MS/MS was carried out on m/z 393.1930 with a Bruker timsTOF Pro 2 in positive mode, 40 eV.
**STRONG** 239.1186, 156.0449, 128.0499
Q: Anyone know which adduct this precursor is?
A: [M+H]+
Q: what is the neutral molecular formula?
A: C22H24N4O3
Q: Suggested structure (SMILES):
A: O=C(c1ccc2ccccc2n1)N1CCCCC1c1nnc(C2CCOCC2)o1
